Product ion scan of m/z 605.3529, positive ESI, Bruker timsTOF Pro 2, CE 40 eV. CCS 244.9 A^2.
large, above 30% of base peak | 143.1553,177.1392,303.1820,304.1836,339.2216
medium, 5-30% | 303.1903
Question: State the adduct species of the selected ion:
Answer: [2M+H]+
Question: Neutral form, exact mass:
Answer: 302.1743
Question: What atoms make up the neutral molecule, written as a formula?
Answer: C16H22N4O2
Question: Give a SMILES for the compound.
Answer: c1(-c2ccoc2)cc(C(=O)N2CCCN(C)CC2CC)[nH]n1
